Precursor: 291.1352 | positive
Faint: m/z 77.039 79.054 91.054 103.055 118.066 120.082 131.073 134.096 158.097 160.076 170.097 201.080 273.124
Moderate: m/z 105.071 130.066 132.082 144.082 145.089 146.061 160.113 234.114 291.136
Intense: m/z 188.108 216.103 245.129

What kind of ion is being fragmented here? [M+H]+
Neutral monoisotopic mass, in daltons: 290.1267
What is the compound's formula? C15H18N2O4
Please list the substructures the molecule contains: carboxylic acid; amide; lactam; benzene ring
Which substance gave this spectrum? 2-{[1-(3,5-dimethylphenyl)-2-oxopyrrolidin-3-yl]formamido}acetic acid
Please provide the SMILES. c1(C)cc(C)cc(N2CCC(C(=O)NCC(=O)O)C2=O)c1
Which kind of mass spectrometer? Bruker timsTOF Pro 2
Collision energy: stepped 20/40/60 eV
CCS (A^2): 237.3
